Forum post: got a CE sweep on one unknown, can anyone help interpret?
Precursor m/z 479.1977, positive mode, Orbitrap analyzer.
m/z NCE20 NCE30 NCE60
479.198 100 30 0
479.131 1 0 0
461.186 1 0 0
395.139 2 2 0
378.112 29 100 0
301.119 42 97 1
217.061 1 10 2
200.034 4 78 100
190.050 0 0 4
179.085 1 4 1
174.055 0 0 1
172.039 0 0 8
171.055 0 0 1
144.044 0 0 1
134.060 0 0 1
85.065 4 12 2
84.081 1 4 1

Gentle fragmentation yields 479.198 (C30H27N2O4+) as the main ion, while stronger fragmentation makes 200.034 (C11H6NO3+) the main ion.
Adduct	[M+H]+
Fragments	378.112 C25H16NO3+; 301.119 C16H17N2O4+; 217.061 C11H9N2O3+; 200.034 C11H6NO3+; 85.065 C5H9O+
Formula	C30H26N2O4
Smiles	O=C(NCC1CCCO1)c1cccc(N2C(=O)C3C4c5ccccc5C(c5ccccc54)C3C2=O)c1
